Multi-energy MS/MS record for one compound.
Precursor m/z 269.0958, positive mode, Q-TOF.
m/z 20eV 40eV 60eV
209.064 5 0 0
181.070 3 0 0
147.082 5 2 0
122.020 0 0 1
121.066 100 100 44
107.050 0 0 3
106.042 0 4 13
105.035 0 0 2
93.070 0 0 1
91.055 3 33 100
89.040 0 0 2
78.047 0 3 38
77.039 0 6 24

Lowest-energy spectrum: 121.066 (C8H9O+) on top. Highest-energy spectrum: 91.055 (C7H7+) on top.
{"adduct": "[M+H]+", "formula": "C12H16N2O3S", "smiles": "COc1cccc(CSC(C)C(=O)NC(N)=O)c1"}
